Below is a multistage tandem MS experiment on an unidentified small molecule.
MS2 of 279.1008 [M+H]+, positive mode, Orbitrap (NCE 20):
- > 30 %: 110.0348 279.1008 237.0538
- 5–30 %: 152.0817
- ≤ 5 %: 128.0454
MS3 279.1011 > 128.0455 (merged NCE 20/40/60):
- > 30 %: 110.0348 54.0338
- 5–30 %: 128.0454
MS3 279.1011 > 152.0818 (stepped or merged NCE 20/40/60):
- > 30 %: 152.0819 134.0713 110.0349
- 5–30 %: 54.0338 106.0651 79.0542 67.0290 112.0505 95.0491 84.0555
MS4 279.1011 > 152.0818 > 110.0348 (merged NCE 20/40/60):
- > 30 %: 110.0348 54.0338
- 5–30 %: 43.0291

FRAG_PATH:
C13H16ClN4O+ -(C6H6ClN)-> C7H10N3O+ -(C3H6)-> C4H4N3O+
Q: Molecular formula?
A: C13H15ClN4O
Q: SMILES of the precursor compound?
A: CC(C)n1ncc(C(=O)Nc2ccc(Cl)cc2)c1N
